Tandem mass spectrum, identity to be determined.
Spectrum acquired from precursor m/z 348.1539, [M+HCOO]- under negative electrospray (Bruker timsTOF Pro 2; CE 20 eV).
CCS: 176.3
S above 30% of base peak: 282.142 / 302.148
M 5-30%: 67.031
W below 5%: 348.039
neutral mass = 303.1558
precursor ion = C15H21F3N3O3-
fragments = 302.148 C14H19F3N3O-, 282.142 C14H18F2N3O-
neutral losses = CH2O2 (formic acid from the adduct) to 302.148
formula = C14H20F3N3O
rdbe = 5
groups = amide; pyrazole; trifluoromethyl
smiles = O=C(CCn1cccn1)NC1CCCCC1CC(F)(F)F
